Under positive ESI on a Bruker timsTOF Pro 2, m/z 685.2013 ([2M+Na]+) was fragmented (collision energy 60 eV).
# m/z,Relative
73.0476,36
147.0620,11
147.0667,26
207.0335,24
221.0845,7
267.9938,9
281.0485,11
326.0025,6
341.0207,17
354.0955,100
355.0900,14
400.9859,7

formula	C15H19F2NO3S
smiles	CCCS(=O)(=O)CC(=O)NC(c1cc(F)ccc1F)C1CC1
name	N-[cyclopropyl(2,5-difluorophenyl)methyl]-2-(propane-1-sulfonyl)acetamide
